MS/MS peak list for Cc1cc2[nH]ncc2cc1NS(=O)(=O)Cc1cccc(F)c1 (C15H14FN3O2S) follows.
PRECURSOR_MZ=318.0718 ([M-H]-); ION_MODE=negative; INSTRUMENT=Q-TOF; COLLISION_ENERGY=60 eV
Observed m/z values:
63.9633 (100), 108.0384 (29), 109.0435 (18), 116.0505 (28), 117.0449 (70), 130.0426 (22), 145.0637 (79), 158.0746 (18)
